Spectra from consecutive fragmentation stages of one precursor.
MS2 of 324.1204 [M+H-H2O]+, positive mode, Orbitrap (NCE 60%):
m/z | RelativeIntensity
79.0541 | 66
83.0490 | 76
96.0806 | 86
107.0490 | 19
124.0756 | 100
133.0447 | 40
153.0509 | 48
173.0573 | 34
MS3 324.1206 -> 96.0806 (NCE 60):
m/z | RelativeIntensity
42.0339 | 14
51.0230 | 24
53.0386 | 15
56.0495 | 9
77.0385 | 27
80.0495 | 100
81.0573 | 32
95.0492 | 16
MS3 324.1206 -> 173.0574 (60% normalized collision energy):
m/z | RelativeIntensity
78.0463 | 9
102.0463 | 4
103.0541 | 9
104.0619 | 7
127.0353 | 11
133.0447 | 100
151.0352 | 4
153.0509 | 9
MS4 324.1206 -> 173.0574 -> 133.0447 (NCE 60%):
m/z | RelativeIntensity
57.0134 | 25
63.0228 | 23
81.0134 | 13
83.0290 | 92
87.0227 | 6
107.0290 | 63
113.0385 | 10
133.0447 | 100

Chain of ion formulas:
C17H17F3NO2+ -(C11H7F3O2)-> C6H10N+
C17H17F3NO2+ -(C8H9NO2)-> C9H8F3+ -(F2H2)-> C9H6F+
Formula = C17H18F3NO3
Smiles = CC(O)(CNC(=O)CCc1ccc(C(F)(F)F)cc1)c1ccco1
